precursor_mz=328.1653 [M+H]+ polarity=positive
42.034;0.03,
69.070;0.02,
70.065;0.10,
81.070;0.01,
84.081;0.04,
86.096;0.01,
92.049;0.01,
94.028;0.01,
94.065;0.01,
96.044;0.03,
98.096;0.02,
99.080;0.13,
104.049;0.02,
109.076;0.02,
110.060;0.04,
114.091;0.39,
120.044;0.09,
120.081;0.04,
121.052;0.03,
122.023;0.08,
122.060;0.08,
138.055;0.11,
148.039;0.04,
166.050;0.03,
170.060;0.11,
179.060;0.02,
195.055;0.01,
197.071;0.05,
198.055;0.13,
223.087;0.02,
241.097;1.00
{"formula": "C18H21N3O3", "fragments": "241.097 C14H13N2O2+, 198.055 C12H8NO2+, 114.091 C6H12NO+", "smiles": "O=C(Nc1ccccc1)c1ccc(=O)n(CCN2CCOCC2)c1", "name": "1-[2-(MORPHOLIN-4-YL)ETHYL]-6-OXO-N-PHENYL-1,6-DIHYDROPYRIDINE-3-CARBOXAMIDE", "instrument": "Orbitrap ID-X", "collision_energy": "60% (normalized)"}
